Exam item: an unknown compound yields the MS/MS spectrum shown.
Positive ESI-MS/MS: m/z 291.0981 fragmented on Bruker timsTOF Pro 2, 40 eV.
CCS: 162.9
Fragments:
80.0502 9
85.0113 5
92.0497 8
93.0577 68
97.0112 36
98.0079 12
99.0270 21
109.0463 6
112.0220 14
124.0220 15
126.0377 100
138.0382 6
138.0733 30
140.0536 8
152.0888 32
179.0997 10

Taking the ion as [M+H]+, the neutral mass is 291.0981 - 1.0073 = 290.0908 Da.
Elemental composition C12H16F2N2O2S (+2.6 ppm, RDBE 5), picked from 44 formulas within 10 ppm.
The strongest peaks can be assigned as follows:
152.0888 C6H12F2NO+, loss of C6H5NOS
138.0733 C5H10F2NO+, loss of C7H7NOS
126.0377 C6H8NS+, loss of C6H9F2NO2
124.0220 C6H6NS+, loss of C6H11F2NO2
112.0220 C5H6NS+, loss of C7H11F2NO2
97.0112 C5H5S+, loss of C7H12F2N2O2
93.0577 C6H7N+, loss of C6H10F2NO2S
The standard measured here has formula C12H16F2N2O2S and structure O=C1CN(CCOCC(F)F)CCN1c1cccs1.
